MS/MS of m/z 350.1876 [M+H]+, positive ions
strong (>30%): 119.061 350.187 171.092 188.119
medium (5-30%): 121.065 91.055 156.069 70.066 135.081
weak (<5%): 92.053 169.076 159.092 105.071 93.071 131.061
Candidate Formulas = C15H28ClF4NO (+2.2 ppm), C21H23N3O2 (+3.7 ppm), C13H22F3N7O (-9.9 ppm); 38 CHNOPSFCl formulas within 10 ppm
Formula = C21H23N3O2
Smiles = COc1ccccc1CCC(=O)N1CCCC1c1nc2ccccc2[nH]1
Instrument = Bruker timsTOF Pro 2
Collision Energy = 20/40/60 eV combined
Ccs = 179.9
